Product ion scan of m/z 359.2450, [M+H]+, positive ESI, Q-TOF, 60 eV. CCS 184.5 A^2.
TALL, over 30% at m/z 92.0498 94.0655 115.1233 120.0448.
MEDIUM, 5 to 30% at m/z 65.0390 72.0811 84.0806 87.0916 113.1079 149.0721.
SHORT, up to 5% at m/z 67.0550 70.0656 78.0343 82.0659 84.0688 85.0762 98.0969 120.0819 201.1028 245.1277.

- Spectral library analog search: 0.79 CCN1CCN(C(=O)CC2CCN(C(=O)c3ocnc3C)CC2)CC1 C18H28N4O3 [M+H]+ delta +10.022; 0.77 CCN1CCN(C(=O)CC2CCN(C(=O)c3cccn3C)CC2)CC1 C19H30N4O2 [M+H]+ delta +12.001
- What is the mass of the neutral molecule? 358.2369
- Formula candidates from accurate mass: C20H30N4O2 (+2.4 ppm), C10H28F2N10O2 (+3.5 ppm), C18H29F3N4 (+9.2 ppm); 24 CHNOPSFCl formulas within 10 ppm
- Which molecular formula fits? C20H30N4O2
- What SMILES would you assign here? CCN1CCN(C(=O)CC2CCN(C(=O)c3ccnc(C)c3)CC2)CC1
- Annotated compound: 1-(4-ethylpiperazin-1-yl)-2-[1-(2-methylpyridine-4-carbonyl)piperidin-4-yl]ethan-1-one
